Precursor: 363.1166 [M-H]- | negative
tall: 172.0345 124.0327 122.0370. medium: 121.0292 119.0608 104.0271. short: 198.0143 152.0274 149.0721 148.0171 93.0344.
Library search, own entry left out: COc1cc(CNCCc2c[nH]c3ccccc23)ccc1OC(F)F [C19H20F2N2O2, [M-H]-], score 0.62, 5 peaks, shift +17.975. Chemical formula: C18H18F2N2O4. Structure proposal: COc1ccc(CC(=O)Nc2cnc3c(c2)COCC3)cc1OC(F)F. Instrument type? Bruker timsTOF Pro 2. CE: 60 eV. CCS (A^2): 191.0.
